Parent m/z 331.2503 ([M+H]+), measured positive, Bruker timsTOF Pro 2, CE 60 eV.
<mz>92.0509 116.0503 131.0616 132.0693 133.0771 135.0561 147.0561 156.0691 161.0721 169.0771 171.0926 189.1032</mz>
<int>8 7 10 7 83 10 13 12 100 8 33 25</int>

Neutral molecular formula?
C19H30N4O
Identify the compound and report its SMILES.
CCCN1CCC(NC(=O)c2cccnc2N2CCCCC2)CC1
